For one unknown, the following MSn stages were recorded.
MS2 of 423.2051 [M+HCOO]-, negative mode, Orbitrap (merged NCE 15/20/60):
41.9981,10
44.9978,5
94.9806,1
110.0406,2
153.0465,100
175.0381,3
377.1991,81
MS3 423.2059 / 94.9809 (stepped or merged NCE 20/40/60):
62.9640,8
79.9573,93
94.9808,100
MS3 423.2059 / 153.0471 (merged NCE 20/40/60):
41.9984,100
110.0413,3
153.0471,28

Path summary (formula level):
C20H28FN4O5-, minus C13H22N2O4 gives C7H6FN2O-
Q: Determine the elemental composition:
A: C19H27FN4O3
Q: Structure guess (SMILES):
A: Fc1ccc(C(N)=O)cc1NC(=O)NCC1(N2CCOCC2)CCCCC1
